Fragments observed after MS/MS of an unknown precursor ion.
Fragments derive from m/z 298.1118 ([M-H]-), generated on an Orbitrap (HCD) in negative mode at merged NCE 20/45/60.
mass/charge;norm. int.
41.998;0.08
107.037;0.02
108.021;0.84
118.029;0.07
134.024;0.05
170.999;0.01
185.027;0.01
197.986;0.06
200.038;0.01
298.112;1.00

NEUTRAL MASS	299.1191
PRECURSOR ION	C14H20NO4S-
FORMULA	C14H21NO4S
RDBE	5
SMILES	CCOc1ccc(S(=O)(=O)NC(=O)CC(C)(C)C)cc1
